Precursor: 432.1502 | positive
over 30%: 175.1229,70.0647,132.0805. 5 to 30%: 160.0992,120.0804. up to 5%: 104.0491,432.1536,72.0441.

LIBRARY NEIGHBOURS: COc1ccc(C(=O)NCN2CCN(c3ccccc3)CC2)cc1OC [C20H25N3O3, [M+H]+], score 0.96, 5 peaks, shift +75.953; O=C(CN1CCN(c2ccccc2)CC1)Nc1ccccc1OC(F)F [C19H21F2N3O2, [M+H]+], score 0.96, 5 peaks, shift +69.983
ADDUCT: [M+H]+
NEUTRAL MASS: 431.1432
FORMULA: C20H19F6N3O
SMILES: O=C(CN1CCN(c2ccccc2)CC1)Nc1cc(C(F)(F)F)cc(C(F)(F)F)c1
INSTRUMENT: Orbitrap ID-X
COLLISION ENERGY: 45% (normalized)
